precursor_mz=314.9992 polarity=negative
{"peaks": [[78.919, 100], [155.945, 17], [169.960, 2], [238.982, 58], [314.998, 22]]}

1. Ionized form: [M-H]-
2. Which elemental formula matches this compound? C11H13BrN2O4
3. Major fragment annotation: 238.982 C9H8BrN2O-, 155.945 C5H3BrN-, 78.919 Br-
4. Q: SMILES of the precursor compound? COCC(C)(NC(=O)c1ccncc1Br)C(=O)O
5. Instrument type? Bruker timsTOF Pro 2
6. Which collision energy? 20/40/60 eV combined
7. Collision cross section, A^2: 160.7
